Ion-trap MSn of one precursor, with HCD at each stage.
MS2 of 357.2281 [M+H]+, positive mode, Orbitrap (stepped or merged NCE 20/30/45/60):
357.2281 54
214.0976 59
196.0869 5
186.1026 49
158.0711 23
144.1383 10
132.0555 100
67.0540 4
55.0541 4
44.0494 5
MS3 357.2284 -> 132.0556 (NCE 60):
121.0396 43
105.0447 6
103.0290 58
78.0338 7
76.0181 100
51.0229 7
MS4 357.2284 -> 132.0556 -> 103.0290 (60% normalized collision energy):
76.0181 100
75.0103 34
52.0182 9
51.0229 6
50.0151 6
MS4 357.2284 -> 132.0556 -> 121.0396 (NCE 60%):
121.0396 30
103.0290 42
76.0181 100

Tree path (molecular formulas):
C20H29N4O2+ -(C13H23NO2)-> C7H6N3+ -(CH3N)-> C6H3N2+
Question: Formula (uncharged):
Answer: C20H28N4O2
Question: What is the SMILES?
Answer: N1(c2ccc(C#N)cn2)CCC(C(=O)N2CCCOC(C(C)C)C2)CC1
